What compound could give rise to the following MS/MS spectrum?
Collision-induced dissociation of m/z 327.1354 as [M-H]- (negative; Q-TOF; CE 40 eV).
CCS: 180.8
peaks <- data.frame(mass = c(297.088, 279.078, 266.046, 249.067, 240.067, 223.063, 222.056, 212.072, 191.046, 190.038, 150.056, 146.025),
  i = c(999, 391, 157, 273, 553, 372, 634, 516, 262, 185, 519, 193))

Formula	C18H20N2O4
Smiles	CNC(=O)c1cc(OC)ccc1NC(=O)c1ccccc1COC
